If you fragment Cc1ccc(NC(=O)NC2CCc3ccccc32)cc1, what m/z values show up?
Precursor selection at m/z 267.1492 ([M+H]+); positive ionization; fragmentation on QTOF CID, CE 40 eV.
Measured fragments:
m/z 91.055 | rel_int 14; m/z 93.058 | rel_int 16; m/z 106.066 | rel_int 12; m/z 108.081 | rel_int 25; m/z 115.055 | rel_int 23; m/z 117.070 | rel_int 100; m/z 134.060 | rel_int 4; m/z 151.087 | rel_int 6
Collision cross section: 164.8
